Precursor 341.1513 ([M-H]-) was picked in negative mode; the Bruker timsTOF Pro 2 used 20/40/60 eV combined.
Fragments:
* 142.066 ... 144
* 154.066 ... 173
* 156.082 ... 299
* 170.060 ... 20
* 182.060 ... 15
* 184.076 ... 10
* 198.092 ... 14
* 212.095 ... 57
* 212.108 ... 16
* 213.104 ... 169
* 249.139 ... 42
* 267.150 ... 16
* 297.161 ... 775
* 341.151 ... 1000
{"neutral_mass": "342.1580", "precursor_ion": "C19H21N2O4-", "fragments": "297.161 C18H21N2O2-, 249.139 C17H17N2-, 213.104 C13H13N2O-, 156.082 C11H10N-, 154.066 C11H8N-, 142.066 C10H8N-", "neutral_losses": "CO2 (carbon dioxide) to 297.161", "formula": "C19H22N2O4", "rdbe": "10", "groups": "carboxylic acid; amide; benzene ring", "smiles": "Cn1c(C(=O)N(CC(=O)O)C2CCOCC2)ccc1-c1ccccc1", "name": "2-[1-(1-methyl-5-phenyl-1H-pyrrol-2-yl)-N-(oxan-4-yl)formamido]acetic acid"}
